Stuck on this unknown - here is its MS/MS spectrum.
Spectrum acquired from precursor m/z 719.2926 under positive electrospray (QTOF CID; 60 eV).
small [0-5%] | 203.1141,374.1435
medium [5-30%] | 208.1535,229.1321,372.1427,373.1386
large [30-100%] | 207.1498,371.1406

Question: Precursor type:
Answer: [2M+Na]+
Question: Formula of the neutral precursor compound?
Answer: C18H24N2O3S
Question: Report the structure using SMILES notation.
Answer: O=C(NCCS(=O)(=O)c1ccccc1)c1cc(C)n(C(C)C)c1C
